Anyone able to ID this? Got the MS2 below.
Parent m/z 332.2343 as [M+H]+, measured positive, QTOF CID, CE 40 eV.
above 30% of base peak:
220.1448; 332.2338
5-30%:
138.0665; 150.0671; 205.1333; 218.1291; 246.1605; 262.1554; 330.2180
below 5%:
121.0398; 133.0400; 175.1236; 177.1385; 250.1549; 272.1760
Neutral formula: C19H29N3O2. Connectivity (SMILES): CC1CCCN(c2cc(C(=O)NC3CC(C)OC(C)C3)ccn2)C1.
